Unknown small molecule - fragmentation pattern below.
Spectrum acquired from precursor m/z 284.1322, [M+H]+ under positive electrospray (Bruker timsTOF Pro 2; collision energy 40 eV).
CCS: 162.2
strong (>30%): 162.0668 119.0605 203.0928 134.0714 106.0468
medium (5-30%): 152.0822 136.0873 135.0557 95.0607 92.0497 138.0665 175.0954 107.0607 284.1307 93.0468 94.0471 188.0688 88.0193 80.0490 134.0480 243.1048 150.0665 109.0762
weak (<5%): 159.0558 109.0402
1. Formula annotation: C12H15F2N5O
2. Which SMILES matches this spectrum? C(F)(F)CNC(=O)c1c(C)nn(C)c1-n1ccnc1C
3. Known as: N-(2,2-difluoroethyl)-1,3-dimethyl-5-(2-methyl-1H-imidazol-1-yl)-1H-pyrazole-4-carboxamide
